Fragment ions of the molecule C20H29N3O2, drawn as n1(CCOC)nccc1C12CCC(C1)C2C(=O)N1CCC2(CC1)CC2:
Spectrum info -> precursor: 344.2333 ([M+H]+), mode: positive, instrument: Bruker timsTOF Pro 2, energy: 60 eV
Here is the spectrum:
Medium (5 to 30%):
112.1128
Large (over 30%):
133.0772,131.0669,119.0612,159.0925,130.0664,145.0781,77.0390,157.0770,107.0622,117.0579
